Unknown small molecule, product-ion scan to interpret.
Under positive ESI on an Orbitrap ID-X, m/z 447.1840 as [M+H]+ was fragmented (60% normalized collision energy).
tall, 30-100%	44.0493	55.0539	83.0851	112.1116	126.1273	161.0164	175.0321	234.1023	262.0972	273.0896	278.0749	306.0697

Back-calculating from [M+H]+, 447.1840 - 1.0073 yields a neutral mass of 446.1767 Da.
Taking C25H26N4O2S from the 107 candidates at 5 ppm (-2.1 ppm error, RDBE 15).
Fragments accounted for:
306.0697 C17H12N3OS+, loss of C8H15NO
278.0749 C16H12N3S+, loss of C9H15NO2
175.0321 C9H7N2S+, loss of C16H20N2O2
112.1116 C7H14N+, loss of C18H13N3O2S
83.0851 C6H11+, loss of C19H16N4O2S
Substructures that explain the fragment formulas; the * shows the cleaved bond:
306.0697 *CSC1=Nc2ccccc2C2=NC(c3ccccc3)C(=O)N12
112.1116 *N(C)C1CCCCC1
83.0851 *C1CCCCC1
Formula C25H26N4O2S - structure CN(C(=O)CSC1=Nc2ccccc2C2=NC(c3ccccc3)C(=O)N12)C1CCCCC1.
